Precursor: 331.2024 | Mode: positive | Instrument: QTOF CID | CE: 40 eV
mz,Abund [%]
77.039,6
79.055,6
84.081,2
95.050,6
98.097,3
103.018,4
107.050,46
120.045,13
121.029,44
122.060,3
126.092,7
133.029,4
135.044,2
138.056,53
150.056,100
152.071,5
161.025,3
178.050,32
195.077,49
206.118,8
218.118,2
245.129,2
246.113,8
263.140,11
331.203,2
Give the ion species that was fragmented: [M+H]+. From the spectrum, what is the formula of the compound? C19H26N2O3. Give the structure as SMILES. C1CCCC1NC(=O)COc1ccc(C(=O)NC2CCCC2)cc1.
